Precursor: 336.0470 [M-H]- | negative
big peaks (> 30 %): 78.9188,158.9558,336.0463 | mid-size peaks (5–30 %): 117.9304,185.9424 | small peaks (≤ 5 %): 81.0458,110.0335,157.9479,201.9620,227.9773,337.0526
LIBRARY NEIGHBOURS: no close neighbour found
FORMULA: C13H16BrN5O
SMILES: Cc1n[nH]c(C(=O)N2CCCC2c2cnn(C)c2)c1Br
INSTRUMENT: Bruker timsTOF Pro 2
COLLISION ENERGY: 40 eV
CCS: 168.9
